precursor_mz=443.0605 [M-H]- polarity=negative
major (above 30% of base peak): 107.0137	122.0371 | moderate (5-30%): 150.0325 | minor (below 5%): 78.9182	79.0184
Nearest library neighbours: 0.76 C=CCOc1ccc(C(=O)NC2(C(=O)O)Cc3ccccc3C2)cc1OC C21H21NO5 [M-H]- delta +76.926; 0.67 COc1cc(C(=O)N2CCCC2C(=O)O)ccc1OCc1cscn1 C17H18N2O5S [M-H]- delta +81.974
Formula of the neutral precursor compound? C21H21BrN2O4
Any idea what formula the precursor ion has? C21H20BrN2O4-
Any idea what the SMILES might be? C=CCOc1ccc(C(=O)N2CCNC(=O)C2c2ccc(Br)cc2)cc1OC
Instrument: Bruker timsTOF Pro 2
Which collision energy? 60 eV
Collision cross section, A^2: 190.9
